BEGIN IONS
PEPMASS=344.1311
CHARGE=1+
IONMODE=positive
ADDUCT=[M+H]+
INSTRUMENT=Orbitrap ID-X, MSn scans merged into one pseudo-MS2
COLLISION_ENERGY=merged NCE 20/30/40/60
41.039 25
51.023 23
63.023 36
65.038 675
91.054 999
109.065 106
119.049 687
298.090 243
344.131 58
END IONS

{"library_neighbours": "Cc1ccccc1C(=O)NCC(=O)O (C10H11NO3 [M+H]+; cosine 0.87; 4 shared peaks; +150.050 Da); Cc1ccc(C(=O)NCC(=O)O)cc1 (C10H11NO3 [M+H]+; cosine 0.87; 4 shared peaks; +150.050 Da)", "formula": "C19H21NO3S", "fragments": "298.090 C17H16NO2S+, 119.049 C8H7O+, 91.054 C7H7+", "smiles": "CCOC(=O)c1c(NC(=O)c2cccc(C)c2)sc2c1CCCC2", "name": "ethyl 2-[(3-methylbenzoyl)amino]-4,5,6,7-tetrahydro-1-benzothiophene-3-carboxylate"}
